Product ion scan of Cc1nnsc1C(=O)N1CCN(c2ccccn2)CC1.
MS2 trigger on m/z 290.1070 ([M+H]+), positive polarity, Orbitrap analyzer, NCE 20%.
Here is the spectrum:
+++ 30-100%: 162.1027	98.9899
++ 5-30%: 147.0918	168.0479	142.0322	121.0761	206.0749	190.0977	262.1012	228.1136	95.0604	140.0530	202.1341
+ 0-5%: 101.0056	244.0907	148.0870
